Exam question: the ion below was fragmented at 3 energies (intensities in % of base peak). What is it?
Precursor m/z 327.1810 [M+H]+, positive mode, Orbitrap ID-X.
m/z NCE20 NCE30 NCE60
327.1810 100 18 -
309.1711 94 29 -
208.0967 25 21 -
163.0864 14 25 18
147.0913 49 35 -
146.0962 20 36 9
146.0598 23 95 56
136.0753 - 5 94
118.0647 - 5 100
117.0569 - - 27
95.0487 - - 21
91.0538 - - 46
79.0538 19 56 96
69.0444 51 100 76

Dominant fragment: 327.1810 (C18H23N4O2+) at low energy, 118.0647 (C8H8N+) at high energy.
1. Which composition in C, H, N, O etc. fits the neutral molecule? C18H22N4O2
2. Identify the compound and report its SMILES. O=C(NC1CC(Cn2cccn2)CC1O)c1ccnc2c1CCC2
